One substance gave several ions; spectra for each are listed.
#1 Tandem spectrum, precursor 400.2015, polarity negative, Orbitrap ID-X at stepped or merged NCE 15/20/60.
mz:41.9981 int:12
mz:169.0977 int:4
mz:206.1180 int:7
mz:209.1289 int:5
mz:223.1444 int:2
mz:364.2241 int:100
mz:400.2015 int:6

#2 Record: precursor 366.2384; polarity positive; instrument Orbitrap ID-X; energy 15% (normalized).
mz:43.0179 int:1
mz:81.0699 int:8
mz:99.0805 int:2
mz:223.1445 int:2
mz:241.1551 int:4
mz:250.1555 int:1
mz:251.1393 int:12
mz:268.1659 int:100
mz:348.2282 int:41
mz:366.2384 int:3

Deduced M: 365.2321 from 400.2015 as [M+Cl]-; 365.2311 from 366.2384 as [M+H]+.
Question: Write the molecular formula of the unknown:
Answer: C19H31N3O4
Question: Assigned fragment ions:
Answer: from the [M+H]+ precursor, 348.2282 C19H30N3O3+, 268.1659 C13H22N3O3+, 251.1393 C13H19N2O3+, 241.1551 C12H21N2O3+, 81.0699 C6H9+
Question: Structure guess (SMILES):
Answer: CC1CC(C)(C)CC2(C1)NC(=O)N(CC(=O)NC(C)(CO)C1CC1)C2=O
